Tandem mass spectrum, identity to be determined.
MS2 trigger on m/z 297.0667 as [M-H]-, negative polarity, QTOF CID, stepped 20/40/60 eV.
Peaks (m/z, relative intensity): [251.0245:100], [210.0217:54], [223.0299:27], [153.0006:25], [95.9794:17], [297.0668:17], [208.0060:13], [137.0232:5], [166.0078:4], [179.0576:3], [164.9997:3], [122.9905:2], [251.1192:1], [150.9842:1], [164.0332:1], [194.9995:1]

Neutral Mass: 298.0736
Precursor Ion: C11H13N4O4S-
Neutral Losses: C2H6O (ethanol) to 251.0245; C3H6O2 (C3H6O2 (methyl acetate or propionic acid)) to 223.0299
Formula: C11H14N4O4S
Groups: ester; thioether; imidazole; pyrimidine
Smiles: CCOC(=O)CSc1nc2c([nH]1)c(=O)n(C)c(=O)n2C
